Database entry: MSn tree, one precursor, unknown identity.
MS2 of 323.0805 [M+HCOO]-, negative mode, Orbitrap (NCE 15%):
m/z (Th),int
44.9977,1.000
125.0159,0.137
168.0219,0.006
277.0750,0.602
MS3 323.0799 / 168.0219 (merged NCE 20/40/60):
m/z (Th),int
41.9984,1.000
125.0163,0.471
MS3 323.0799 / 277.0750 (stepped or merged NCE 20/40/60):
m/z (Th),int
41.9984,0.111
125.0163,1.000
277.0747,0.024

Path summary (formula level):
C15H16ClN2O4-, minus C7H9NO3 gives C8H7ClNO-
C15H16ClN2O4-, minus CH2O2 gives C14H14ClN2O2-
formula: C14H15ClN2O2
smiles: Cc1noc(C)c1CNC(=O)Cc1cccc(Cl)c1
